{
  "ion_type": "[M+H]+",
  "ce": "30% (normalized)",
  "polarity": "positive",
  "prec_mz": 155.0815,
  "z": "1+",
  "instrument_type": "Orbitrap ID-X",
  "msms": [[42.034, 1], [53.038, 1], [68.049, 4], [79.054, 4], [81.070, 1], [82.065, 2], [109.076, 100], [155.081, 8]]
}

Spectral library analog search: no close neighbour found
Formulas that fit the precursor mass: C7H10N2O2 (0.0 ppm)
Best-fit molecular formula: C7H10N2O2
Main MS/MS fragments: 109.076 C6H9N2+
Any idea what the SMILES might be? Cc1cc(C)n(CC(=O)O)n1
